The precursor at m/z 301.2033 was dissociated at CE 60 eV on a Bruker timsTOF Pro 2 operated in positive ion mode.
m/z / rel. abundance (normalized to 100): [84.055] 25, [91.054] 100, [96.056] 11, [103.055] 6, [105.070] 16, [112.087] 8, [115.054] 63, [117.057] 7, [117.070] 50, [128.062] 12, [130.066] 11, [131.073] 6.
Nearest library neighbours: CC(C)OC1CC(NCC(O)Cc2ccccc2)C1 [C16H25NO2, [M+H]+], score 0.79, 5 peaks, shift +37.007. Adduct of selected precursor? [M+H]+. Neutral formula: C17H24N4O. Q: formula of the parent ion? C17H25N4O+. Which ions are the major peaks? 117.070 C9H9+; 115.054 C9H7+; 105.070 C8H9+; 91.054 C7H7+; 84.055 C3H6N3+. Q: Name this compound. 4-[(1-ethyl-4-methyl-1H-1,2,3-triazol-5-yl)methyl]-2-methyl-2-phenylmorpholine. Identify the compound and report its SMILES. CCn1nnc(C)c1CN1CCOC(C)(c2ccccc2)C1.
